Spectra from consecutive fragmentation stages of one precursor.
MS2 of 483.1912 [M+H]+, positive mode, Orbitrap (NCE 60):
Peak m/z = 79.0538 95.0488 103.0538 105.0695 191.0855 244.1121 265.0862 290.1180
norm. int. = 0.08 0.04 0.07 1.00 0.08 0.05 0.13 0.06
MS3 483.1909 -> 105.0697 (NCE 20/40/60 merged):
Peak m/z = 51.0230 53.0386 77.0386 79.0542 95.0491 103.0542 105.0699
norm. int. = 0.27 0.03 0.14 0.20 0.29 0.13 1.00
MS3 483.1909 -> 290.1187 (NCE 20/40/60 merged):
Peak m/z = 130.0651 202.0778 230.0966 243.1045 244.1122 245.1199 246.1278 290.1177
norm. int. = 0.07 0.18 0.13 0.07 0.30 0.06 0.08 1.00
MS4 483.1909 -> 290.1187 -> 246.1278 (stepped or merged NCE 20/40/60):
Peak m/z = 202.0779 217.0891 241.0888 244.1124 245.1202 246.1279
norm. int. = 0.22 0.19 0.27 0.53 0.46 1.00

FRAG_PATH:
C29H27N2O5+ -(C21H18N2O5)-> C8H9+
C29H27N2O5+ -(C10H11NO3)-> C19H16NO2+ -(CO2)-> C18H16N+
Q: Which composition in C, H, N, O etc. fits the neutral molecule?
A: C29H26N2O5
Q: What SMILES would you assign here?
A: Cc1noc(-c2ccc(-c3ccc(C4(C(=O)O)CC4)cc3)cc2)c1NC(=O)OC(C)c1ccccc1
